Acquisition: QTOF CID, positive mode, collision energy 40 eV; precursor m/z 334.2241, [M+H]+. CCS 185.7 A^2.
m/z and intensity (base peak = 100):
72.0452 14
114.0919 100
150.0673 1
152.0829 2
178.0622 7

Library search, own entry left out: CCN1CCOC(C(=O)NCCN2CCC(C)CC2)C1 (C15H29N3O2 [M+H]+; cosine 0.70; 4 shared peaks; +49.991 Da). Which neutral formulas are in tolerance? C17H27N5O2 (+1.0 ppm), C16H32ClN3O2 (-4.4 ppm), C15H26F3N5 (+8.4 ppm); 12 CHNOPSFCl formulas within 10 ppm. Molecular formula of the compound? C17H27N5O2. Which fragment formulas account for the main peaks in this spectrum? 178.0622 C8H8N3O2+, 114.0919 C6H12NO+, 72.0452 C3H6NO+. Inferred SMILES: CN(C)C(=O)CCCn1ccc(NC(=O)N2CC3C(C2)C3(C)C)n1.
